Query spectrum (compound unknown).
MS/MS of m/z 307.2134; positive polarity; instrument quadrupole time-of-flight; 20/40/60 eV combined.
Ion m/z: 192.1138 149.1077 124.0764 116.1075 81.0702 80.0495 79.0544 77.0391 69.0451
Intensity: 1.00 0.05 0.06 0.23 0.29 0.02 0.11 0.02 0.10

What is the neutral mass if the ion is [M+H]+? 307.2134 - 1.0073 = 306.2061 Da.
Q: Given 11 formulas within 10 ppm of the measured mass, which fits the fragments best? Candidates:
C9H26N10S -0.5 ppm, 96%
C16H26N4O2 +1.8 ppm, 100%
C13H27FN4O3 -1.9 ppm, 89%
C9H23FN10O +6.8 ppm, 96%
C14H25F3N4 +9.8 ppm, 93%
Best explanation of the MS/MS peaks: C16H26N4O2 (+1.8 ppm, RDBE 6).
Diagnostic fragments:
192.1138 C10H14N3O+, loss of C6H13NO
149.1077 C9H13N2+, loss of C7H14N2O2
124.0764 C7H10NO+, loss of C9H17N3O
116.1075 C6H14NO+, loss of C10H13N3O
81.0702 C6H9+, loss of C10H18N4O2
79.0544 C6H7+, loss of C10H20N4O2
69.0451 C3H5N2+, loss of C13H22N2O2
Structure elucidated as CCC1COCCN1C(=O)NC1CCCCC1n1cccn1; its formula is C16H26N4O2.
Exact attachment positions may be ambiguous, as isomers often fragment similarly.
